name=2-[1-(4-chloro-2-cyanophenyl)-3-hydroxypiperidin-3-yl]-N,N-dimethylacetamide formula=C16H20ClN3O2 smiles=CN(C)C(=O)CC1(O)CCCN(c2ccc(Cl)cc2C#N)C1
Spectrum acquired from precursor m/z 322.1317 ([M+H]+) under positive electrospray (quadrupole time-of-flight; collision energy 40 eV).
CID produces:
Tall, > 30 %	231.0691 [C13H12ClN2+]
Medium, 5–30 %	216.0455,196.1004,165.0219 [C8H6ClN2+],72.0448 [C3H6NO+]
Short, ≤ 5 %	195.0920 [C13H11N2+],215.0412,163.0057 [C8H4ClN2+],214.0423 [C13H9ClN+]
